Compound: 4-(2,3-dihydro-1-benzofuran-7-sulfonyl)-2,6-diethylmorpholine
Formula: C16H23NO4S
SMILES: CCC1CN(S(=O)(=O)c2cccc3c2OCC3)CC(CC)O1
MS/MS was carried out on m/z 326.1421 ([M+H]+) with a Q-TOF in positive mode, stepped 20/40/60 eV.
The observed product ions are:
m/z 183.012, intensità 100 C8H7O3S+
m/z 91.055, intensità 80 C7H7+
m/z 326.143, intensità 78 C16H24NO4S+
m/z 119.050, intensità 50 C8H7O+
m/z 254.085, intensità 33 C12H16NO3S+
m/z 126.128, intensità 27 C8H16N+
m/z 200.038, intensità 22 C8H10NO3S+
m/z 167.017, intensità 21 C8H7O2S+
